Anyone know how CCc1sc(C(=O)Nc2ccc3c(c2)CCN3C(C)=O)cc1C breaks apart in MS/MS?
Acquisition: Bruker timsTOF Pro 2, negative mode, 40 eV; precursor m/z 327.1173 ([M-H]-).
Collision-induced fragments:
70.9974: 3 / 110.0190: 7 / 125.0430: 100 / 159.0561: 14 / 201.0682: 4
